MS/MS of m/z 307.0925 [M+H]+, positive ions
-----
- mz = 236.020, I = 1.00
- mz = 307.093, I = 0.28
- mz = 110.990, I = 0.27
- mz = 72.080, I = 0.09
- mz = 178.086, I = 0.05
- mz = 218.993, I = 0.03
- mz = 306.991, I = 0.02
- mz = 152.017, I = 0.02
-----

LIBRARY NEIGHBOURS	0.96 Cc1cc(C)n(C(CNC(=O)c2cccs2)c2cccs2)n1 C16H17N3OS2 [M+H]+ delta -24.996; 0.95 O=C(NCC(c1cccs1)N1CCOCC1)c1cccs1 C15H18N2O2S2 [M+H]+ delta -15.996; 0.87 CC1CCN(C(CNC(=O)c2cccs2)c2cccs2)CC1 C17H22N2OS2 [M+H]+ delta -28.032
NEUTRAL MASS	306.0861
FORMULA	C15H18N2OS2
FRAGMENTS	236.020 C11H10NOS2+, 218.993 C11H7OS2+, 110.990 C5H3OS+, 72.080 C4H10N+
SMILES	O=C(NCC(c1ccsc1)N1CCCC1)c1cccs1
INSTRUMENT	Orbitrap ID-X
COLLISION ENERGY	NCE 20%
